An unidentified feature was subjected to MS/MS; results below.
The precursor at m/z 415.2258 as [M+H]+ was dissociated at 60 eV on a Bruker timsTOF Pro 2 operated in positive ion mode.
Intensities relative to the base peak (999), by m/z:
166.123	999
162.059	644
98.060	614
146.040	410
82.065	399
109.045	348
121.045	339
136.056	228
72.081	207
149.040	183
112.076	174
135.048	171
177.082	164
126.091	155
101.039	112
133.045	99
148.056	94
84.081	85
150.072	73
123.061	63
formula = C21H27FN6O2
groups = amide; benzene ring; piperidine; pyrrolidine; aryl fluoride
smiles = N1(C(=O)C(Cc2ccc(F)cc2)n2nnnc2C)CCC(C(=O)N2CCCC2)CC1
